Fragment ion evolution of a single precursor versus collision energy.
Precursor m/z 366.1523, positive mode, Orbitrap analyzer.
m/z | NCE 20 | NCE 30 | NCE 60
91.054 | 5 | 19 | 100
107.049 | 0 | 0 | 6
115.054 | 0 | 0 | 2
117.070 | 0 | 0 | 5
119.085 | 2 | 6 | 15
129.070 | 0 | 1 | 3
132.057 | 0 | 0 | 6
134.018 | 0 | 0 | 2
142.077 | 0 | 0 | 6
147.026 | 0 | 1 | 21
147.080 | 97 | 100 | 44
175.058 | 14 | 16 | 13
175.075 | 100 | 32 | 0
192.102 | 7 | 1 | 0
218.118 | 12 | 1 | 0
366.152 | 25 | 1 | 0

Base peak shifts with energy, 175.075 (C11H11O2+) first, then 91.054 (C7H7+) at the top of the ramp.
1. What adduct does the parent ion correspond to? [M+H]+
2. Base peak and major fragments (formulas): 218.118 C13H16NO2+; 175.075 C11H11O2+; 175.058 C11H11S+; 147.080 C10H11O+; 147.026 C9H7S+; 119.085 C9H11+; 91.054 C7H7+
3. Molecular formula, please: C22H23NO2S
4. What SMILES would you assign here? c1(CC(C)NC(=O)C2(c3ccccc3OC)CC2)csc2ccccc12
